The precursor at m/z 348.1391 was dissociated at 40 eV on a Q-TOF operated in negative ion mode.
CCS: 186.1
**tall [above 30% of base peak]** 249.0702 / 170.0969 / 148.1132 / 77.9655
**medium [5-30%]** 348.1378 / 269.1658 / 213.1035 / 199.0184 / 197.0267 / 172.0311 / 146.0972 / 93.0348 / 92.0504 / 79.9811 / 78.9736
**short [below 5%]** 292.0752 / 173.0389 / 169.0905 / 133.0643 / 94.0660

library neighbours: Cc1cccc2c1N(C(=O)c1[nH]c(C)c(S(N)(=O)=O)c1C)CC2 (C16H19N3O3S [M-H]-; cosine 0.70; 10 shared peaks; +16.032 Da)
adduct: [M-H]-
neutral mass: 349.1460
formula: C17H23N3O3S
groups: amide; sulfonamide; benzene ring
smiles: CCCCN(C(=O)c1[nH]c(C)c(S(N)(=O)=O)c1C)c1ccccc1
